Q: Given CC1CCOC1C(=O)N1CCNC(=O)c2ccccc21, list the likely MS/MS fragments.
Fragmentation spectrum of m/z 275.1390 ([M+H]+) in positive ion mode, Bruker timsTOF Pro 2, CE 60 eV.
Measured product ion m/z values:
M/Z       RA
118.0658  100
91.0550   43
120.0821  20
77.0388   20
117.0575  15
93.0573   10
145.0754  6
85.0633   6
Ion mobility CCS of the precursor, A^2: 157.2
